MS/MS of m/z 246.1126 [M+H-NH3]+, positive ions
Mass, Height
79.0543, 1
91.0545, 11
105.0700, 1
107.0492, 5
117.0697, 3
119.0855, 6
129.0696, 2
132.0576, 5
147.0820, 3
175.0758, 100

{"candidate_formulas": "C14H18N2O3 (+0.5 ppm), C9H19ClN6O (+3.8 ppm), C11H19FN2O4 (-3.9 ppm), C9H18F4N2O2 (+5.5 ppm), C13H23ClO3 (-6.5 ppm); 14 CHNOPSFCl formulas within 10 ppm", "formula": "C14H18N2O3", "fragments": "175.0758 C11H11O2+, 132.0576 C9H8O+, 119.0855 C9H11+, 107.0492 C7H7O+, 91.0545 C7H7+", "groups": "amide; phenol; benzene ring", "smiles": "CN(CC(N)=O)C(=O)c1cc2c(cc1O)CCCC2", "instrument": "Bruker timsTOF Pro 2", "collision_energy": "40 eV", "ccs": "156.3"}
